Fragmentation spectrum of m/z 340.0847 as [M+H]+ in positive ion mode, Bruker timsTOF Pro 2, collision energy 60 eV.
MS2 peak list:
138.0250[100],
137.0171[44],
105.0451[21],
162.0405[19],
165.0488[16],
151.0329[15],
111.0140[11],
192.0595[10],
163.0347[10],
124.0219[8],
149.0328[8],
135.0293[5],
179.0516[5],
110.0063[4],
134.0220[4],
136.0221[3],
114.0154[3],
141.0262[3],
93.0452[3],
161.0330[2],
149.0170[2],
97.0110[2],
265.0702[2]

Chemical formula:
C14H12F3N5S
What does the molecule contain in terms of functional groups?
thiophene, pyrimidine, trifluoromethyl
Give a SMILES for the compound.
Cc1nc(NCc2ncc(C(F)(F)F)cn2)c2c(C)csc2n1
